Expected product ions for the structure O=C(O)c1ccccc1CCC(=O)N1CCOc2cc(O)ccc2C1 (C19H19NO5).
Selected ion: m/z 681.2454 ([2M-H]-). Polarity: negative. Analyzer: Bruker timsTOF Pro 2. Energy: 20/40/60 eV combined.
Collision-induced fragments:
high, > 30 %: [340.119]
mid, 5–30 %: [121.030 / 218.082]
